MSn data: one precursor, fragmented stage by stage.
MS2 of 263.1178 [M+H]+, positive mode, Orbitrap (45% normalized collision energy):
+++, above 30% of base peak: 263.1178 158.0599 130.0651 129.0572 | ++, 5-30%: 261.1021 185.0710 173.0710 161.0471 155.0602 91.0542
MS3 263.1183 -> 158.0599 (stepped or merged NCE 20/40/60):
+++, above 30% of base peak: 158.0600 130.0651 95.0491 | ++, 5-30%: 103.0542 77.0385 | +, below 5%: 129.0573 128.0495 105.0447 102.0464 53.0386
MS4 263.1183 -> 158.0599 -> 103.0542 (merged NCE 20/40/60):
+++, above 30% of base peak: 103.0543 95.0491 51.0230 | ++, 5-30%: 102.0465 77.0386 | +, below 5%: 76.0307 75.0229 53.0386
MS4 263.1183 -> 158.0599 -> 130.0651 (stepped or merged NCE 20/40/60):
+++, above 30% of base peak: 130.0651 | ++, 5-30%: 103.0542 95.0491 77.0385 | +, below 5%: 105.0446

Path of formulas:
C17H15N2O+ -(C7H7N)-> C10H8NO+ -(C2HNO)-> C8H7+
C17H15N2O+ -(C7H7N)-> C10H8NO+ -(CO)-> C9H8N+
Formula	C17H14N2O
Smiles	O=C(NCc1ccccc1)c1ccc2ncccc2c1
Name	N-benzylquinoline-6-carboxamide
